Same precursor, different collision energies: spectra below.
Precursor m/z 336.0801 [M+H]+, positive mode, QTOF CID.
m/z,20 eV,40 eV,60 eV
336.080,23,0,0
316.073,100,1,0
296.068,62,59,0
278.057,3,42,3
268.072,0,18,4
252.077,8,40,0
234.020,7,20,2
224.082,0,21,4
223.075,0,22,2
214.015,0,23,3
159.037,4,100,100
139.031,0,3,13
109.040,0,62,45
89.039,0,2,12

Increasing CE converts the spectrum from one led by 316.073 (C15H11FN3O4+) to one led by 159.037 (C6H5F2N2O+).
1. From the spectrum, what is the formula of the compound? C15H11F2N3O4
2. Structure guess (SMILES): Cn1ncc(C(=O)Nc2ccc3oc(C(=O)O)cc3c2)c1C(F)F
